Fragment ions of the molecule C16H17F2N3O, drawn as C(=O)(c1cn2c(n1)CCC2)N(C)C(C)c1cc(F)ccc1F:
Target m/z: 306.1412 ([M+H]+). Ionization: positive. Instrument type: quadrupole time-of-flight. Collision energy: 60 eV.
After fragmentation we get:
**large** 135.056
**medium** 80.050 101.039 107.025 107.061 121.045
**small** 75.024 95.030 141.051
CCS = 169.9
